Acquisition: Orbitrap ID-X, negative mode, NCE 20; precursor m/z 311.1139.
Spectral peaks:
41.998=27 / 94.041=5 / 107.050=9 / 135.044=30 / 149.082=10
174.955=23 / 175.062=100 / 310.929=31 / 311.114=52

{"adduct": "[M-H]-", "neutral_mass": "312.1222", "formula": "C16H16N4O3", "rdbe": "11", "name": "2-(2H-1,3-benzodioxol-5-yl)-1-{3-[(pyrimidin-4-yl)amino]azetidin-1-yl}ethan-1-one", "smiles": "c1c(CC(=O)N2CC(Nc3ccncn3)C2)ccc2c1OCO2"}
